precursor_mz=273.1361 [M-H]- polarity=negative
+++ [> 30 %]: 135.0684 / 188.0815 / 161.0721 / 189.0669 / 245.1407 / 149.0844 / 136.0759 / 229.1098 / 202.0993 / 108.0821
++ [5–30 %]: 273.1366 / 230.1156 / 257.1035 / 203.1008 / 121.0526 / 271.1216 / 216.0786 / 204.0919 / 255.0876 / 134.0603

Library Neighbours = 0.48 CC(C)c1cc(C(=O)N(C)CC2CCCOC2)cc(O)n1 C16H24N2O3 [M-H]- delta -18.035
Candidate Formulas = C14H18N4O2 (+1.5 ppm), C9H21F3N4S (-1.9 ppm), C14H26OS2 (+3.2 ppm), C8H20F2N4O4 (-6.9 ppm); 12 CHNOPSFCl formulas within 10 ppm
Formula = C14H18N4O2
Smiles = CC(C)c1cc(C(=O)N(C)c2cnn(C)c2)cc(O)n1
Instrument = Bruker timsTOF Pro 2
Collision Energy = 40 eV
Ccs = 170.0
